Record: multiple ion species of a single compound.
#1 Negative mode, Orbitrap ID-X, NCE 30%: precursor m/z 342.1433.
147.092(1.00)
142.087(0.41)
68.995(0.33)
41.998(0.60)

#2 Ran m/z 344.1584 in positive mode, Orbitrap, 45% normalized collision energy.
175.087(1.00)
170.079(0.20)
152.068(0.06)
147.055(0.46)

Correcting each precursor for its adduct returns 343.1506 from 342.1433 as [M-H]-; 343.1511 from 344.1584 as [M+H]+.
Determine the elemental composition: C16H20F3N3O2
Major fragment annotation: from the [M+H]+ precursor, 175.087 C10H11N2O+, 170.079 C6H11F3NO+, 152.068 C6H9F3N+, 147.055 C8H7N2O+
Predicted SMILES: O=C(Nc1ccc(C2CCC2)cn1)N1CCC(O)(C(F)(F)F)CC1
